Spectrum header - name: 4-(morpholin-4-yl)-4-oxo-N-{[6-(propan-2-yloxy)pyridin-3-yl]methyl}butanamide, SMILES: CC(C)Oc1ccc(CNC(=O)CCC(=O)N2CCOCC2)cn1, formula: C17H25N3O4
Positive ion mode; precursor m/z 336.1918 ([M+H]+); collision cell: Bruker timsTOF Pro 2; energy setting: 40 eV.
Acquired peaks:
(80.050,0.04) = C5H6N+
(88.076,0.06) = C4H10NO+
(100.040,0.07) = C4H6NO2+
(108.045,0.65) = C6H6NO+
(114.055,0.06) = C5H8NO2+
(142.087,0.23) = C7H12NO2+
(162.104,0.06) = C9H12N3+
(170.082,1.00) = C8H12NO3+
